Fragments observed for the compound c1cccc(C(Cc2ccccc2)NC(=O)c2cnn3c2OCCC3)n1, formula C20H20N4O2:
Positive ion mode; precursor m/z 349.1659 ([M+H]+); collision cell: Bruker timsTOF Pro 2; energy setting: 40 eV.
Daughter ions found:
123.020 52
151.051 100
182.097 11
CCS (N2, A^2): 180.5
